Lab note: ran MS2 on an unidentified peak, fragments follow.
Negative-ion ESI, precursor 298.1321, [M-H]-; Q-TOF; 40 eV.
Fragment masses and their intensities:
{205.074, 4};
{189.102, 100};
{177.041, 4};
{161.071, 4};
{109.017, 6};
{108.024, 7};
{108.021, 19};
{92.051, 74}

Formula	C15H17N5O2
Smiles	c1ccccc1NC(=O)C1CCCN1C(=O)Nc1cn[nH]c1
